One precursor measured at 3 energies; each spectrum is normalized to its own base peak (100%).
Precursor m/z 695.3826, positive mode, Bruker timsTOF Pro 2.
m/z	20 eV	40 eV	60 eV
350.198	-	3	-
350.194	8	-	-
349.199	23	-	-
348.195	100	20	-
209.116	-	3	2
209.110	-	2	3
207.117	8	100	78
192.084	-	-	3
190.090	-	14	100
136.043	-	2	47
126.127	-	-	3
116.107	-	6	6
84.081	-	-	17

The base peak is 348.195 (C15H30N3O4S+) when the collision energy is low and 190.090 (C8H16NO2S+) when it is high.
adduct	[2M+H]+
fragments	348.195 C15H30N3O4S+, 190.090 C8H16NO2S+, 136.043 C4H10NO2S+, 84.081 C5H10N+
formula	C15H29N3O4S
name	1-(4-hydroxycyclohexyl)-3-[1-(propane-1-sulfonyl)piperidin-4-yl]urea
smiles	O=S(=O)(CCC)N1CCC(NC(=O)NC2CCC(O)CC2)CC1
